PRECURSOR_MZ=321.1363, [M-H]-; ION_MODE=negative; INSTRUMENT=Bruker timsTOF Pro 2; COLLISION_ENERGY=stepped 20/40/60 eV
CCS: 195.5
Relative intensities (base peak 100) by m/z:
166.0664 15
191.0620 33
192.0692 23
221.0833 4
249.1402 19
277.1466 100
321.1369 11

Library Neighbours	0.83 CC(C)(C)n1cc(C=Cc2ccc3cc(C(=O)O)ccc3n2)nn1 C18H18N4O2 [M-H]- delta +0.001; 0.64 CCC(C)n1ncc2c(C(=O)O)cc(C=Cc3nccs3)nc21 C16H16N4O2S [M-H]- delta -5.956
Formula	C18H18N4O2
Fragments	277.1466 C17H17N4-, 221.0833 C13H9N4-, 166.0664 C12H8N-
Groups	carboxylic acid, benzene ring, pyridine
Smiles	CC(C)(C)n1cc(C=Cc2cc(C(=O)O)c3ccccc3n2)nn1
